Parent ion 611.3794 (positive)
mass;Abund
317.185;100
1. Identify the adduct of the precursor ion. [2M+Na]+
2. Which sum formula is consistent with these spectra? C16H26N2O3
3. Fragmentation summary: 317.185 C16H26N2NaO3+
4. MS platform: Bruker timsTOF Pro 2
5. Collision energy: 60 eV
6. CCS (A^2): 241.4
